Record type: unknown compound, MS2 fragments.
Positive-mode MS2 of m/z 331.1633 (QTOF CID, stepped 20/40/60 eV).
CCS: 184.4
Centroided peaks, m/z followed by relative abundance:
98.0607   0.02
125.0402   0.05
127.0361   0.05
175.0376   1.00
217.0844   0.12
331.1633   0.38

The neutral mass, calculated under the [M+H]+ assumption, is 331.1633 - 1.0073 = 330.1560 Da.
Mass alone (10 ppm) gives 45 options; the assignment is C16H21F3N2O2, error +1.5 ppm, RDBE 6.
Consistent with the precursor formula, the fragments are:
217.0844 C11H12F3O+, loss of C5H10N2O
175.0376 C8H6F3O+, loss of C8H16N2O
Identity: N-{[4-(propan-2-yloxy)-2-(trifluoromethyl)phenyl]methyl}pyrrolidine-3-carboxamide, C16H21F3N2O2, structure CC(C)Oc1ccc(CNC(=O)C2CCNC2)c(C(F)(F)F)c1.
